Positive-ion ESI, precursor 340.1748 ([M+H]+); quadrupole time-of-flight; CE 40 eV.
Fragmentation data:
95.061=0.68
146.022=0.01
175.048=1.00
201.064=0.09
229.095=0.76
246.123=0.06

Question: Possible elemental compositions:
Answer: C16H20F3N5 (+1.3 ppm), C18H26FNO2S (+2.0 ppm), C13H22ClN9 (-3.4 ppm), C13H24F3N5S (-8.6 ppm); 34 CHNOPSFCl formulas within 10 ppm
Question: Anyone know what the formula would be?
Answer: C16H20F3N5
Question: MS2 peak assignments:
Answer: 246.123 C11H15F3N3+; 229.095 C11H12F3N2+; 201.064 C9H8F3N2+; 175.048 C7H6F3N2+; 95.061 C5H7N2+
Question: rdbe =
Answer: 8
Question: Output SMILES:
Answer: Cc1n[nH]cc1CNC1CCN(c2ccc(C(F)(F)F)cn2)CC1
